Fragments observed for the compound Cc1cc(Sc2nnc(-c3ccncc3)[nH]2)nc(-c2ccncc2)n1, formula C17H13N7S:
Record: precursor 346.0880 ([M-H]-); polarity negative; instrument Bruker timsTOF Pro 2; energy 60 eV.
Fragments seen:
[145.0496,0.04]; [148.0127,0.09]; [177.0238,0.03]; [202.0445,1.00]; [210.0773,0.26]; [210.0845,0.05]
Collision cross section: 187.7
